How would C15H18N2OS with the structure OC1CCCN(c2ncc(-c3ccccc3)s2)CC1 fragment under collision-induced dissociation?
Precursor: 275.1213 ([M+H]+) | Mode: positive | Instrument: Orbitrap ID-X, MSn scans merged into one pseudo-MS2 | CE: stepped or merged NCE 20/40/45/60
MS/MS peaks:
275.122[100](C15H19N2OS+) 203.064[98](C11H11N2S+) 91.054[39] 229.080[33](C13H13N2S+) 257.111[31](C15H17N2S+) 189.048[28](C10H9N2S+) 162.037[23](C9H8NS+) 135.026[22] 103.054[16] 130.065[12] 134.018[7] 81.070[6](C6H9+) 102.046[5] 79.054[5](C6H7+) 116.049[5] 215.064[5](C12H11N2S+)
